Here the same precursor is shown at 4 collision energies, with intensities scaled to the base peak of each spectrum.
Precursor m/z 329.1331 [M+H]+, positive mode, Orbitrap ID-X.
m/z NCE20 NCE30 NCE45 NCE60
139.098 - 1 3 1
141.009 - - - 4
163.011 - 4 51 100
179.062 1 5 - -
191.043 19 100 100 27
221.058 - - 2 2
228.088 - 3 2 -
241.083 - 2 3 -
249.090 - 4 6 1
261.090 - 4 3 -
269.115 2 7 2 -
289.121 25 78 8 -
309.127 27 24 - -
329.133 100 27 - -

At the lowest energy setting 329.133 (C13H16F3N6O+) is the base peak; at the highest, 163.011 (C5H2F3N2O+) is.
Top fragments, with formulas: 309.127 C13H15F2N6O+; 289.121 C13H14FN6O+; 191.043 C7H6F3N2O+; 163.011 C5H2F3N2O+
Provide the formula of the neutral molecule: C13H15F3N6O
Top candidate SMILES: CCn1cc(C(=O)Nc2nnc(C)n2C2CC2)c(C(F)(F)F)n1
